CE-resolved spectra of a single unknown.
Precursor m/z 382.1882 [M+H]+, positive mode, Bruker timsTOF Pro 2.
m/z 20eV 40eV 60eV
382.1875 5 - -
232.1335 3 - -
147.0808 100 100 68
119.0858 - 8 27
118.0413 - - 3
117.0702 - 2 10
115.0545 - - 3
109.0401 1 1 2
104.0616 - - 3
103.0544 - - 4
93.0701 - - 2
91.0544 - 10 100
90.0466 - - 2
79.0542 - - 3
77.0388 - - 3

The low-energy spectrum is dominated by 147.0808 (C10H11O+), the high-energy spectrum by 91.0544 (C7H7+).
1. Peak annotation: 147.0808 C10H11O+, 119.0858 C9H11+, 91.0544 C7H7+
2. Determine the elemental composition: C20H23N5O3
3. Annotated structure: CCCc1ccc(C(=O)N2CCOCC2c2noc(-c3cnn(C)c3)n2)cc1
